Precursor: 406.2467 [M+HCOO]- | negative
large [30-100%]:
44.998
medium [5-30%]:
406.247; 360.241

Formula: C19H31N5O2
Fragments: 360.241 C19H30N5O2-
Smiles: O=C(NC1CCOC2(CCCCC2)C1)N1CCCC(Cn2ccnn2)C1
Instrument: Orbitrap ID-X
Collision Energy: 15% (normalized)
